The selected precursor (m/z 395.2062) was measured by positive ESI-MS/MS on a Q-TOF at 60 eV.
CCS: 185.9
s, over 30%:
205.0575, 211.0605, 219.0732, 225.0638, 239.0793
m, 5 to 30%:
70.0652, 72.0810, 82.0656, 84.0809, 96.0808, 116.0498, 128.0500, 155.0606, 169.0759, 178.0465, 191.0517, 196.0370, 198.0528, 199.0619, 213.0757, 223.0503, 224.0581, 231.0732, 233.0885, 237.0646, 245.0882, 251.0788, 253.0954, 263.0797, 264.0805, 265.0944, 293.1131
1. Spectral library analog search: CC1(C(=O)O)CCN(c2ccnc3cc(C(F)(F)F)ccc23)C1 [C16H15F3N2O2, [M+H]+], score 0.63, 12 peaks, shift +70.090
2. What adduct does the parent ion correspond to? [M+H]+
3. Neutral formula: C20H25F3N4O
4. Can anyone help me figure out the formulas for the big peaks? 239.0793 C12H10F3N2+, 225.0638 C11H8F3N2+, 219.0732 C12H9F2N2+, 205.0575 C11H7F2N2+, 178.0465 C10H6F2N+
5. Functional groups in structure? amide; tertiary amine; benzene ring; pyridine; trifluoromethyl
6. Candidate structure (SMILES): c1cccc2c(N3CCCN(CC(=O)NC(C)C)CC3)cc(C(F)(F)F)nc12
